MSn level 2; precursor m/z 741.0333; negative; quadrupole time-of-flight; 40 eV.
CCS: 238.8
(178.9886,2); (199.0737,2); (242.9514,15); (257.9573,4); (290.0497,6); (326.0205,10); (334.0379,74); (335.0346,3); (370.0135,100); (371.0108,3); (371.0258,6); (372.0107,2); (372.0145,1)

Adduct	[2M-H]-
Formula	C13H13ClF3NO4S
